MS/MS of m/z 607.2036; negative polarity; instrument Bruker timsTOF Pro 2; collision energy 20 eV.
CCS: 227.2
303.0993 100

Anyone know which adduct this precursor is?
[2M-H]-
Calculate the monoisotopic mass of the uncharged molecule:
304.1059
What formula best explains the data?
C15H16N2O5
Main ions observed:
303.0993 C15H15N2O5-
Give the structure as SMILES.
O=C(O)COc1ccc(NC(=O)c2oc(C)nc2C)c(C)c1
